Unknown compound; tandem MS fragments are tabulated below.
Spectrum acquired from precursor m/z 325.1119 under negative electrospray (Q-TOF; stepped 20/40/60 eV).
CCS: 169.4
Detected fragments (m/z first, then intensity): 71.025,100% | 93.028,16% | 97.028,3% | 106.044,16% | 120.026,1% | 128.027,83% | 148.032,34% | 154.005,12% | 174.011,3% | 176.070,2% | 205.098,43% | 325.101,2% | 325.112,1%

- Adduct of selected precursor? [M-H]-
- Computed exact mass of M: 326.1190
- Looking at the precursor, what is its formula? C14H15F2N4O3-
- Major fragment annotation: 205.098 C11H13N2O2-; 154.005 C5HFN3O2-; 148.032 C4H4F2N3O-; 128.027 C4H3FN3O-; 93.028 C2H3F2N2-; 71.025 C2H3N2O-
- Formula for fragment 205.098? C11H13N2O2-
- Neutral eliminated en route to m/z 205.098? C3H2F2N2O
- Composition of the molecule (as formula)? C14H16F2N4O3
- How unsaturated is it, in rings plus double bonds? 8
- Functional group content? methoxy, urea, benzene ring
- Assigned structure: c1cc(CCNC(=O)NCc2nc(C(F)F)no2)cc(OC)c1
- Compound: 3-{[3-(difluoromethyl)-1,2,4-oxadiazol-5-yl]methyl}-1-[2-(3-methoxyphenyl)ethyl]urea
